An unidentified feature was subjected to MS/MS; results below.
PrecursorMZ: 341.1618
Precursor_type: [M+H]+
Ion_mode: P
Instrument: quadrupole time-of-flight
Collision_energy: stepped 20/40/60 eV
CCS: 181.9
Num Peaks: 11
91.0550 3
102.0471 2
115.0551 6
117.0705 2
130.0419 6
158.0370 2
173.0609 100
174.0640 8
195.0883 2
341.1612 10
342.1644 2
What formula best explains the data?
C18H20N4O3
Resolved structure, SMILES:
[nH]1ncn(C2CCN(C(=O)c3coc4ccc(CC)cc34)CC2)c1=O
